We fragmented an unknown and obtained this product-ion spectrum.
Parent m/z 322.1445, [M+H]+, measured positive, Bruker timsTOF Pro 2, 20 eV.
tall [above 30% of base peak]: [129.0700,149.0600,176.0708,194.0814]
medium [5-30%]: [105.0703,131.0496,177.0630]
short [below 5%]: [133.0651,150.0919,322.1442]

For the [M+H]+ case the neutral comes to 322.1445 - 1.0073 = 321.1372 Da.
Even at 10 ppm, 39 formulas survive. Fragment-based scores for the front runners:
C17H20FNO4 -1.3 ppm, 92%
C8H22F2N5O4P -1.6 ppm, 90%
C20H19NO3 +2.3 ppm, 92%
C17H23NO3S -8.2 ppm, 92%
Tied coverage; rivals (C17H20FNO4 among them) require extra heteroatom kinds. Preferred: C20H19NO3, +2.3 ppm, RDBE 12.
Fragment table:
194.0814 C10H12NO3+, loss of C10H8
176.0708 C10H10NO2+, loss of C10H10O
149.0600 C9H9O2+, loss of C11H11NO
133.0651 C9H9O+, loss of C11H11NO2
131.0496 C9H7O+, loss of C11H13NO2
129.0700 C10H9+, loss of C10H11NO3
105.0703 C8H9+, loss of C12H11NO3
Substructure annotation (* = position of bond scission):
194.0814 *N(*)C(=O)CCc1ccc(C(=O)O)cc1
149.0600 *CCc1ccc(C(=O)O)cc1
129.0700 *C1CCC(*)c2ccccc21
105.0703 *CCc1ccc(*)cc1
Result: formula C20H19NO3, SMILES O=C(O)c1ccc(CCC(=O)N2C3CCC2c2ccccc23)cc1
